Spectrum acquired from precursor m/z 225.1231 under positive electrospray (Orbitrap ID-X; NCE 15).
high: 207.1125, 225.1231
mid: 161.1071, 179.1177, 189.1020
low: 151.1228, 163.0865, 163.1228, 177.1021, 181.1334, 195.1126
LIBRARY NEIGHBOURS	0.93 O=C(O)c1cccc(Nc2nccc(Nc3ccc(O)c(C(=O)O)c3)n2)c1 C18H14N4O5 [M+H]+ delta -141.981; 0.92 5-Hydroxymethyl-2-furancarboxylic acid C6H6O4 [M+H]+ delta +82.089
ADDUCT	[M+H]+
FORMULA	C11H16N2O3
NEUTRAL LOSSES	H2O (water) to 207.1125; H4O2 (two waters) to 189.1020; CH2O2 (formic acid (or H2O + CO)) to 179.1177
SMILES	CCn1cc(C(=O)O)c(C2CCOCC2)n1
